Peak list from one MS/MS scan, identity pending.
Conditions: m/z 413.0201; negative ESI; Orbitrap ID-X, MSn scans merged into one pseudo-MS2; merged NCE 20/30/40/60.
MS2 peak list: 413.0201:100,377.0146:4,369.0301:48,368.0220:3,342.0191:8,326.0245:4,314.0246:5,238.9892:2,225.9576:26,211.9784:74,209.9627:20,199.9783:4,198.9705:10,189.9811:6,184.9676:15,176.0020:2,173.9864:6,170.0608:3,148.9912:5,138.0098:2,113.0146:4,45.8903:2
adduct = [M-H]-
formula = C19H12Cl2N4O3
groups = lactone, benzene ring, imidazole, pyrazole, aryl chloride
smiles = Cc1[nH]n(-c2nc3c(Cl)c(Cl)ccc3[nH]2)c(=O)c1C1OC(=O)c2ccccc21
